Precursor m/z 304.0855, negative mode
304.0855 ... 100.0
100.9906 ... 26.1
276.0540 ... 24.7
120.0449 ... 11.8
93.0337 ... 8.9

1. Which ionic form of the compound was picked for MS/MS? [M-H]-
2. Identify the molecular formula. C15H16ClN3O2
3. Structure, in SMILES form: CC(C(=O)NC1CCOc2ccccc21)n1cc(Cl)cn1
4. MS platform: Orbitrap ID-X
5. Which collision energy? NCE 20%
